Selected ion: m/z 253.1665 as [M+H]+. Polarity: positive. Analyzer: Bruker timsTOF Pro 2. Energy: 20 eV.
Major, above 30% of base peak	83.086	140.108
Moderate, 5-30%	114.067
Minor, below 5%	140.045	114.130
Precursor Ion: C12H21N4O2+
Formula: C12H20N4O2
Rdbe: 5
Smiles: Cc1noc(CNC(=O)N(C)C2CCCCC2)n1
Name: 1-cyclohexyl-1-methyl-3-[(3-methyl-1,2,4-oxadiazol-5-yl)methyl]urea
